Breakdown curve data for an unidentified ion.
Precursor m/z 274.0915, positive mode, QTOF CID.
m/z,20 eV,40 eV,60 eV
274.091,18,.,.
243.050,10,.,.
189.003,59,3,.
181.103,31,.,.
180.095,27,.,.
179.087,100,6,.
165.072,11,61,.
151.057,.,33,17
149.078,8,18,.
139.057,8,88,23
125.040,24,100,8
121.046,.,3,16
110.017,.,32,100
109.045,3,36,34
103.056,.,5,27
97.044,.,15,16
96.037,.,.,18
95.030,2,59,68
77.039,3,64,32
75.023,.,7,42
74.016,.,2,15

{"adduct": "[M+H]+", "fragments": "189.003 C7H6FO3S+; 125.040 C7H6FO+; 110.017 C6H3FO+; 109.045 C7H6F+; 97.044 C6H6F+; 96.037 C6H5F+; 95.030 C6H4F+; 75.023 C6H3+", "formula": "C12H16FNO3S", "smiles": "C=C(C)CN(C)S(=O)(=O)c1ccc(F)c(OC)c1", "name": "4-fluoro-3-methoxy-N-methyl-N-(2-methylprop-2-en-1-yl)benzene-1-sulfonamide"}
